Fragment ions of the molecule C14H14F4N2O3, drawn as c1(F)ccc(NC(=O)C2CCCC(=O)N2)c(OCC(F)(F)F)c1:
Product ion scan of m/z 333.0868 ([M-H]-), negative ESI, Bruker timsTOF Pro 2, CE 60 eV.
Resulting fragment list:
over 30%: 128.014 [C8H2NO-] 152.016 [C7H3FNO2-] | 5 to 30%: 100.020 120.026 136.020 [C7H3FNO-] 148.020 [C8H3FNO-] | up to 5%: 79.000 [C2HF2O-] 104.014 [C6H2NO-] 116.015 [C7H2NO-] 125.027
